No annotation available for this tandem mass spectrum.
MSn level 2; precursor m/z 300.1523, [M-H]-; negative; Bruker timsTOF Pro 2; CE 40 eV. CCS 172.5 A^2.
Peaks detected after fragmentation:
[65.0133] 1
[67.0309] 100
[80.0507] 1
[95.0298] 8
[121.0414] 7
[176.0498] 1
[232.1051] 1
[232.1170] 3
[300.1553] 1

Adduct [M-H]- -> M = 300.1523 + 1.0073 = 301.1596 Da
Formula: C17H20FN3O, +1.8 ppm, RDBE 9 (one of 21 candidates at 10 ppm).
Fragment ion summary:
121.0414 C6H5N2O-, loss of C11H14FN
95.0298 C6H4F-, loss of C11H15N3O
Putative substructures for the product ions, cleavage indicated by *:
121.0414 *C(=O)CCn1cccn1
95.0298 *c1ccc(F)cc1
Best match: C(CC(=O)NC(c1ccc(F)cc1)C1CCC1)n1cccn1 [C17H20FN3O]
